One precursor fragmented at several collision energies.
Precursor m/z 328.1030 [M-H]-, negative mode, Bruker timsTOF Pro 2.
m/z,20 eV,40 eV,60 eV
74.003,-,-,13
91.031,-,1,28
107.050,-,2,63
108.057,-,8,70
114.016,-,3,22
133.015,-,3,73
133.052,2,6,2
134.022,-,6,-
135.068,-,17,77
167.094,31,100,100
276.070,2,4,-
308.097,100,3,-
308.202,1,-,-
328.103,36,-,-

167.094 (C7H11N4O-) becomes the base peak at high energy, while 308.097 (C13H12F2N5O2-) holds that role at low energy.
{"fragments": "308.097 C13H12F2N5O2-; 167.094 C7H11N4O-; 135.068 C6H7N4-; 114.016 C5H2F2N-; 108.057 C5H6N3-; 74.003 C5N-", "formula": "C13H14F3N5O2", "smiles": "c1[nH]c(C(F)(F)F)cc1C(=O)N1CC(OC)C(c2c[nH]nn2)C1"}
